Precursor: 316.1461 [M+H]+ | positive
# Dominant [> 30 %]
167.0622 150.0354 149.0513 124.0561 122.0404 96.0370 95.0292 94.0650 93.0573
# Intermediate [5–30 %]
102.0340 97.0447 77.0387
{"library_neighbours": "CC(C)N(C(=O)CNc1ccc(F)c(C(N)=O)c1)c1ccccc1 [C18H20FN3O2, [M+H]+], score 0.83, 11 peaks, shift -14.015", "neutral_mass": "315.1383", "candidate_formulas": "C17H18FN3O2 (+1.6 ppm), C14H19F2N3O3 (-2.0 ppm), C10H26N3O4PS (+2.1 ppm), C17H21N3OS (-5.4 ppm), C10H23FN3O5P (+9.2 ppm); 34 CHNOPSFCl formulas within 10 ppm", "formula": "C17H18FN3O2", "precursor_ion": "C17H19FN3O2+", "groups": "amide, aniline nitrogen, benzene ring, aryl fluoride", "smiles": "Fc1ccc(NCC(=O)N(CC)c2ccccc2)cc1C(N)=O", "name": "5-({[ethyl(phenyl)carbamoyl]methyl}amino)-2-fluorobenzamide", "instrument": "Bruker timsTOF Pro 2", "collision_energy": "60 eV", "ccs": "169.1"}
